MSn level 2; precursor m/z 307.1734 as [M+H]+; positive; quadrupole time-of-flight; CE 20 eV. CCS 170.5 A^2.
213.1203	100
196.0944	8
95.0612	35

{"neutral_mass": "306.1656", "formula": "C16H20F2N4", "fragments": "213.1203 C11H15F2N2+; 196.0944 C11H12F2N+; 95.0612 C5H7N2+", "smiles": "Cc1n[nH]cc1CNCC1CCN(c2ccc(F)c(F)c2)C1"}
